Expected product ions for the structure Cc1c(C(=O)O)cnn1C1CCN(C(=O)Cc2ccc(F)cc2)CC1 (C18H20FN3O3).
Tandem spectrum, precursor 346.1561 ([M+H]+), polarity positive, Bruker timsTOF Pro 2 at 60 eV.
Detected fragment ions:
INTENSE, above 30% of base peak: m/z 109.0456 [C7H6F+]
MODERATE, 5-30%: m/z 83.0304, 84.0817 [C5H10N+]
CCS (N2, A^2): 182.1
